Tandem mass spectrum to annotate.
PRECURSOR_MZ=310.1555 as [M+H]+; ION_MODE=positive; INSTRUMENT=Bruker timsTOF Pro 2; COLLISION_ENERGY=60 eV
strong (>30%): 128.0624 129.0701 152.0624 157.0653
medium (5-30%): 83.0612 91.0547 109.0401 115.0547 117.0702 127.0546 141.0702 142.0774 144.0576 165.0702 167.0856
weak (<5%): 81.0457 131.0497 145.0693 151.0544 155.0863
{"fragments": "167.0856 C13H11+; 165.0702 C13H9+; 157.0653 C11H9O+; 152.0624 C12H8+; 129.0701 C10H9+; 128.0624 C10H8+; 127.0546 C10H7+; 115.0547 C9H7+", "formula": "C18H19N3O2", "groups": "amide; benzene ring", "smiles": "NC(=O)c1cc(NC(=O)C2CC23CCCc2ccccc23)c[nH]1", "name": "4-({3',4'-dihydro-2'H-spiro[cyclopropane-1,1'-naphthalen]-3-yl}amido)-1H-pyrrole-2-carboxamide"}
